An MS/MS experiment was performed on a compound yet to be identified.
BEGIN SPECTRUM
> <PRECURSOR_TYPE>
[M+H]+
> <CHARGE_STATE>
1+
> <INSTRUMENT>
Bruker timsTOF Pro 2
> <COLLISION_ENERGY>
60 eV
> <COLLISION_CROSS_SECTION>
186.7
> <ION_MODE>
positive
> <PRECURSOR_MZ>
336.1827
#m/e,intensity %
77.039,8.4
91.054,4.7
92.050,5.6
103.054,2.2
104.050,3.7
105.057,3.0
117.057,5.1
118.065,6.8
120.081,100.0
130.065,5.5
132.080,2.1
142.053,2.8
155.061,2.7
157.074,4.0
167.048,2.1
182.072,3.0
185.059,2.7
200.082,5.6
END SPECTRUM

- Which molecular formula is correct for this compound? C19H21N5O
- Identified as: 3-(1-methyl-4-phenyl-1H-pyrazol-3-yl)-1-[2-(3-methylpyridin-4-yl)ethyl]urea
- Connectivity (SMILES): Cc1cnccc1CCNC(=O)Nc1nn(C)cc1-c1ccccc1
